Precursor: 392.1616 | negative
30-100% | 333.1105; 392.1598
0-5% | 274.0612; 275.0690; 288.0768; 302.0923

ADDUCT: [M-H]-
FORMULA: C22H23N3O4
RDBE: 13
NAME: Erlotinib
SMILES: C#Cc1cccc(Nc2ncnc3cc(OCCOC)c(OCCOC)cc23)c1
INSTRUMENT: Orbitrap ID-X
COLLISION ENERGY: 20% (normalized)
